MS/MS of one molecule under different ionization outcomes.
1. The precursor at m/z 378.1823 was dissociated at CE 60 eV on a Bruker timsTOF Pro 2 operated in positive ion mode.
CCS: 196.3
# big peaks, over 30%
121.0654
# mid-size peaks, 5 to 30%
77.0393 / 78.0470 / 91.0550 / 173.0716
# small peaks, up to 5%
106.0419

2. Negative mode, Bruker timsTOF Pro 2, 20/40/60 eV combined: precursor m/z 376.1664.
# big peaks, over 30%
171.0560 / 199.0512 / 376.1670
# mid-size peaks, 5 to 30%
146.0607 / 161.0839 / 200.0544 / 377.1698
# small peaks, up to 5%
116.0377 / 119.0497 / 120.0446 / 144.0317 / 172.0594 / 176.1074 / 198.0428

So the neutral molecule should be 377.1750 from 378.1823 as [M+H]+; 377.1737 from 376.1664 as [M-H]-.
FORMULA	C22H23N3O3
FRAGMENTS	from the [M-H]- precursor, 199.0512 C11H7N2O2-; 171.0560 C10H7N2O-; 161.0839 C10H11NO-; 146.0607 C9H8NO-
SMILES	C=CCN(Cc1ccc(OC)cc1)C(=O)CCc1nc2ccccc2c(=O)[nH]1
